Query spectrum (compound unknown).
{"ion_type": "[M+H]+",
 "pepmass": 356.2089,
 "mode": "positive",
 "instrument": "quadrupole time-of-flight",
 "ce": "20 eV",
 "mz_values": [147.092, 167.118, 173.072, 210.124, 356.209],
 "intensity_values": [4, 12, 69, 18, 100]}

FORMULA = C19H25N5O2
SMILES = Cc1ccc2c(C(=O)NC3(C)CCN(C4CCNC4=O)C3)cnn2c1C
